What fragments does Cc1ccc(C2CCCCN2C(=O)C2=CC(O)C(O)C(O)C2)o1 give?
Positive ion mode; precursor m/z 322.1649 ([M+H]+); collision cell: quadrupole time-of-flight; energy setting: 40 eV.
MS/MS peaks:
mz,intensity,formula
79.0551,25,C6H7+
82.0659,25,C5H8N+
83.0501,127,C5H7O+
84.0812,40,C5H10N+
91.0551,71,C7H7+
93.0715,43,C7H9+
95.0497,42,C6H7O+
105.0696,25,C8H9+
111.0447,183,C6H7O2+
121.1025,46,C9H13+
131.0860,162,C10H11+
139.0394,97,C7H7O3+
147.0816,56,C10H11O+
149.0970,999,C10H13O+
164.1075,24,C10H14NO+
Collision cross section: 165.5
